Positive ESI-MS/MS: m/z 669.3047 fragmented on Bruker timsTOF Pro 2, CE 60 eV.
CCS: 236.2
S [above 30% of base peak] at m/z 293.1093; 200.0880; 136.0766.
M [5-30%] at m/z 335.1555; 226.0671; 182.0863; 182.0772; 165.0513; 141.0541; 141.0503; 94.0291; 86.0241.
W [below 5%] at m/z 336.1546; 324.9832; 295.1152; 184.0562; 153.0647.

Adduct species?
[2M+H]+
Neutral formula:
C18H20F2N2O2
Write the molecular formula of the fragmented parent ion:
C36H41F4N4O4+
Main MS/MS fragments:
293.1093 C15H15F2N2O2+, 200.0880 C10H12F2NO+, 182.0772 C10H10F2N+
Give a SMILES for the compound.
CC(C)n1cccc1C(=O)N1CC(O)CC1c1cc(F)ccc1F
